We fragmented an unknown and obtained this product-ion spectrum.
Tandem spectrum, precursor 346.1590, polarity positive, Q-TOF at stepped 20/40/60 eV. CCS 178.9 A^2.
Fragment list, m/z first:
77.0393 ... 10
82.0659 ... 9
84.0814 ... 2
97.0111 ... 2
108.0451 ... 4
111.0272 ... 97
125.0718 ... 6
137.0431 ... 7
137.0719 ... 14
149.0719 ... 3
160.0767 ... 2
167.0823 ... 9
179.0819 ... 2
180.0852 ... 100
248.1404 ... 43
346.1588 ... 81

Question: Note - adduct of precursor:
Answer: [M+H]+
Question: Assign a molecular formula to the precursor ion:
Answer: C18H24N3O2S+
Question: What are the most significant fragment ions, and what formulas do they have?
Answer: 248.1404 C13H18N3O2+, 180.0852 C10H14NS+, 167.0823 C8H11N2O2+, 137.0719 C7H9N2O+, 137.0431 C8H9S+, 111.0272 C6H7S+, 82.0659 C5H8N+, 77.0393 C6H5+
Question: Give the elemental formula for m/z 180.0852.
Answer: C10H14NS+
Question: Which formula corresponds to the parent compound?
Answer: C18H23N3O2S
Question: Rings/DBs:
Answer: 9
Question: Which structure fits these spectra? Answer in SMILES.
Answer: CC(=O)NCc1cc(OC2CCN(CCc3cccs3)C2)ccn1
